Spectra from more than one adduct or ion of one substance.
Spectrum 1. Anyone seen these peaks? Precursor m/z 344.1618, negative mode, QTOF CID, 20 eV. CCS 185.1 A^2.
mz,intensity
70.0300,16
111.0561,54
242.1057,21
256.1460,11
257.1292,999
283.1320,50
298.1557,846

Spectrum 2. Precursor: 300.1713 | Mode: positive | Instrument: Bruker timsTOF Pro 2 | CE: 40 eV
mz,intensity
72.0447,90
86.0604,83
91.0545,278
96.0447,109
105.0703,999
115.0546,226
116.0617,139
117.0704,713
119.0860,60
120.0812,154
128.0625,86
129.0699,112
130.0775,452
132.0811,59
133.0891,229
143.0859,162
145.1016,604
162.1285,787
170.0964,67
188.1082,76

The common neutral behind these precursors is 299.1636 from 344.1618 as [M+HCOO]-, 299.1640 from 300.1713 as [M+H]+.
{"formula": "C17H21N3O2", "fragments": "from the [M+HCOO]- precursor, 298.1557 C17H20N3O2-; 257.1292 C15H17N2O2-; 111.0561 C5H7N2O-", "smiles": "Cc1ccccc1C1(CNC(=O)Nc2c(C)noc2C)CC1"}
